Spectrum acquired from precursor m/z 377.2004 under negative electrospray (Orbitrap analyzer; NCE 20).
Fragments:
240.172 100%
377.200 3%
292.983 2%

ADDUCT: [M-H]-
CANDIDATE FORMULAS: C21H31ClN2O2 (+0.7 ppm), C19H27FN4O3 (+2.5 ppm), C19H30N4O2S (-3.4 ppm); 26 CHNOPSFCl formulas within 5 ppm
FORMULA: C19H27FN4O3
PRECURSOR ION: C19H26FN4O3-
FRAGMENTS: 240.172 C12H22N3O2-
SMILES: CC(C)C(=O)NCCNC(=O)C1CCCN(C(=O)Nc2ccccc2F)C1
